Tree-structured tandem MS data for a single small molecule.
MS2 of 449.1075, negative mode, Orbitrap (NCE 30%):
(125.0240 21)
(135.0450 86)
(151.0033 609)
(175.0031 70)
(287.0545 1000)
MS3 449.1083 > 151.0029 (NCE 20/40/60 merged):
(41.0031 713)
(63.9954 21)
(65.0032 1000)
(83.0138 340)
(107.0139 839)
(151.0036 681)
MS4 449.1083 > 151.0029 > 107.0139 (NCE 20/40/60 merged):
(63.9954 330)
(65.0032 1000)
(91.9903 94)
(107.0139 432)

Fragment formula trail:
C21H21O11- -(C14H18O7)-> C7H3O4- -(CO2)-> C6H3O2-
Anyone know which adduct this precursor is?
[M-H]-
Give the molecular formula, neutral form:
C21H22O11
Into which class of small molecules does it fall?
Flavonoid glycosides
Name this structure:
Eriodictyol-7-O-glucoside
Structure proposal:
O=C1CC(c2ccc(O)c(O)c2)Oc2cc(OC3OC(CO)C(O)C(O)C3O)cc(O)c21
